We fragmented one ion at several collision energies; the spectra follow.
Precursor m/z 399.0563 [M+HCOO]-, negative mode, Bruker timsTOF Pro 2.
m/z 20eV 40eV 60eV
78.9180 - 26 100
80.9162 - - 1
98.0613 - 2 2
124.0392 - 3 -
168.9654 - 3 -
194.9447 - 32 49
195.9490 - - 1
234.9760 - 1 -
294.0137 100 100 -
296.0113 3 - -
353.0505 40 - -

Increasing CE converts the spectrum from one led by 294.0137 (C13H13BrNO2-) to one led by 78.9180 (Br-).
- Product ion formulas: 353.0505 C15H18BrN2O3-, 294.0137 C13H13BrNO2-, 194.9447 C8H4BrO-, 78.9180 Br-
- what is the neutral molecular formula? C15H19BrN2O3
- Report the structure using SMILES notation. NC(=O)CC1(O)CCCN(C(=O)Cc2cccc(Br)c2)C1
